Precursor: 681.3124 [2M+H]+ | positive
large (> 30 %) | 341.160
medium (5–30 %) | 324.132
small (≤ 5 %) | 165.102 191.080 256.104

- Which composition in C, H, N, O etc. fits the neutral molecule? C18H20N4O3
- Ion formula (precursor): C36H41N8O6+
- Give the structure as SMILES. NC(=O)c1ccc(CNC(=O)c2cncc(N3CCOCC3)c2)cc1
- MS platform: Bruker timsTOF Pro 2
- Energy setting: 20/40/60 eV combined
- Collision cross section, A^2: 252.3
